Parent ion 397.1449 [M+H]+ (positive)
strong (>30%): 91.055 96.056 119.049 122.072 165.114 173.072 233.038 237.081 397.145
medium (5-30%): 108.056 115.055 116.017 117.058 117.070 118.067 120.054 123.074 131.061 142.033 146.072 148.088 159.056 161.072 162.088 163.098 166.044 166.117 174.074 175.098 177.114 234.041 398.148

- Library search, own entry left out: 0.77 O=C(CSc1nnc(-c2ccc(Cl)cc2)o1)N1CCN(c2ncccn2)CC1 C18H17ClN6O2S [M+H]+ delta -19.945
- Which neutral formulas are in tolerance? C19H20N6O2S (+2.0 ppm), C18H25ClN4O2S (-2.7 ppm), C14H21ClN10S (+4.1 ppm), C10H19F2N10O3P (+7.3 ppm), C12H25N6O5PS (+7.9 ppm); 157 CHNOPSFCl formulas within 10 ppm
- What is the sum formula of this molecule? C19H20N6O2S
- Annotated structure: Cc1ccc(-c2nnc(SCC(=O)N3CCN(c4ncccn4)CC3)o2)cc1
- Assigned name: 2-{[5-(4-methylphenyl)-1,3,4-oxadiazol-2-yl]sulfanyl}-1-[4-(pyrimidin-2-yl)piperazin-1-yl]ethan-1-one
- MS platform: Bruker timsTOF Pro 2
- Which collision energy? stepped 20/40/60 eV
- CCS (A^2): 192.3
